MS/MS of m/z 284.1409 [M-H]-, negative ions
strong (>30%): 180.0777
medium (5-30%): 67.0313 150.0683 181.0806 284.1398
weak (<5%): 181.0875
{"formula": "C16H19N3O2", "precursor_ion": "C16H18N3O2-", "rdbe": "9", "name": "N-(oxolan-3-yl)-N-(2-phenylethyl)-1H-pyrazole-3-carboxamide", "smiles": "c1ccccc1CCN(C(=O)c1cc[nH]n1)C1CCOC1", "instrument": "Bruker timsTOF Pro 2", "collision_energy": "20/40/60 eV combined", "ccs": "171.2"}
